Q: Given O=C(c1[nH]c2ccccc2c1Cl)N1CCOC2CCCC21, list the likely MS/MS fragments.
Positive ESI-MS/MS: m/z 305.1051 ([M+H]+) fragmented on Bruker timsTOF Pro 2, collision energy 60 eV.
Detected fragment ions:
123.000 100
128.108 8 C7H14NO+
150.011 74 C8H5ClN+
178.006 16 C9H5ClNO+
